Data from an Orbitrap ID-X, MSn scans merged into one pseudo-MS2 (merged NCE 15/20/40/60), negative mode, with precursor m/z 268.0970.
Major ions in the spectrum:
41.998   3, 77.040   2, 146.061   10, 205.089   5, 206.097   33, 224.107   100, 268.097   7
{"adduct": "[M-H]-", "precursor_ion": "C16H14NO3-", "fragments": "224.107 C15H14NO-; 206.097 C15H12N-; 205.089 C15H11N-; 146.061 C9H8NO-", "formula": "C16H15NO3", "class": "Benzenoids > Benzene and substituted derivatives > Anilides", "groups": "carboxylic acid, amide, benzene ring", "name": "Ftaxilide", "smiles": "Cc1cccc(C)c1NC(=O)c1ccccc1C(=O)O"}
